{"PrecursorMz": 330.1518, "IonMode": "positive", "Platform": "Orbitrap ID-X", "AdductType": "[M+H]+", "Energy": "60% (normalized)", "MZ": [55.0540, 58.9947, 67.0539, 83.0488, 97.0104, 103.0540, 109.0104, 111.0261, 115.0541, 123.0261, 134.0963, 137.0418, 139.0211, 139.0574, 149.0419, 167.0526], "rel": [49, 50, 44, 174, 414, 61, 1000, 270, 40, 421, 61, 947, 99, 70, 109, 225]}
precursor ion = C19H24NO2S+
formula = C19H23NO2S
smiles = N(C(=O)C1(c2cccs2)CCOCC1)c1c(C)cc(C)cc1C
